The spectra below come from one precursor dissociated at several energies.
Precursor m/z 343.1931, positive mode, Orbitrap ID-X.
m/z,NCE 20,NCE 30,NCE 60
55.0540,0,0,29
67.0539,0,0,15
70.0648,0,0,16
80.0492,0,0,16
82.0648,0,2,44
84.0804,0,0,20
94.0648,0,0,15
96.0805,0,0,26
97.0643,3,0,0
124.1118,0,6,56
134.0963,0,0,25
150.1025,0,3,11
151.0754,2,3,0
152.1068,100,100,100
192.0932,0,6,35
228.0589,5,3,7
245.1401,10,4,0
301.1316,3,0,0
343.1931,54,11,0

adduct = [M+H]+
fragments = 245.1401 C13H17N4O+; 192.0932 C10H11FN3+; 152.1068 C9H14NO+; 150.1025 C8H12N3+; 134.0963 C9H12N+; 124.1118 C8H14N+; 96.0805 C6H10N+; 94.0648 C6H8N+
formula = C19H23FN4O
smiles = c1(F)ccccc1-n1nc(C)cc1NC(=O)C1CCN(C2CC2)CC1
